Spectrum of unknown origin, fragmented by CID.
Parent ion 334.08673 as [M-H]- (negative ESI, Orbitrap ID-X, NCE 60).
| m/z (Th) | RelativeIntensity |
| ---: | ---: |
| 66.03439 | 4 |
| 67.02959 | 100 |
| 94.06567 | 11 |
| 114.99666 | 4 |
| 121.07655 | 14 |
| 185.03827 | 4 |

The [M-H]- assignment implies a neutral mass of 334.08673 + 1.0073 = 335.0940 Da.
Accurate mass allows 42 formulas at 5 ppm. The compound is C15H17N3O4S (+0.1 ppm, 9 rings plus double bonds).
Working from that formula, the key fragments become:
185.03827 C7H9N2O2S-, loss of C8H7NO2
121.07655 C7H9N2-, loss of C8H7NO4S
114.99666 C3H3N2OS-, loss of C12H13NO3
94.06567 C6H8N-, loss of C9H8N2O4S
67.02959 C3H3N2-, loss of C12H13NO4S
Fragments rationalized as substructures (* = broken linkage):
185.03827 *S(=O)(=O)c1ccnn1C1CCC1
121.07655 *c1ccnn1C1CCC1
67.02959 *c1ccnn1*
Formula C15H17N3O4S - structure CN(c1ccc(C(=O)O)cc1)S(=O)(=O)c1ccnn1C1CCC1.
